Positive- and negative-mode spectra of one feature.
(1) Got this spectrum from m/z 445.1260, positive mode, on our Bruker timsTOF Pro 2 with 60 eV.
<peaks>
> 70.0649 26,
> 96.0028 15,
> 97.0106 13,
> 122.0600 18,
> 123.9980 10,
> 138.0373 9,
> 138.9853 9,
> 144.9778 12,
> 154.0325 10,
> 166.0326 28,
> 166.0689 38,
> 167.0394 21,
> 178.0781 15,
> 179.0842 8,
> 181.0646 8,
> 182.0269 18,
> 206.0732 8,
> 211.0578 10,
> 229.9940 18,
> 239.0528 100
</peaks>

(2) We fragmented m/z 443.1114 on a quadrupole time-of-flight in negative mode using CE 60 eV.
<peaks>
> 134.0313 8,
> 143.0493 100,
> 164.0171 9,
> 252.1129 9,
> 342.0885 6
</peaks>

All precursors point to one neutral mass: 444.1187 from 445.1260 as [M+H]+; 444.1187 from 443.1114 as [M-H]-.
1. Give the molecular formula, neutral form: C22H24N2O4S2
2. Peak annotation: from the [M-H]- precursor, 164.0171 C8H6NOS-
3. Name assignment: N-[2-(naphthalen-2-yloxy)ethyl]-2-[5-(pyrrolidine-1-sulfonyl)thiophen-2-yl]acetamide
4. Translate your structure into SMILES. O=C(Cc1ccc(S(=O)(=O)N2CCCC2)s1)NCCOc1ccc2ccccc2c1
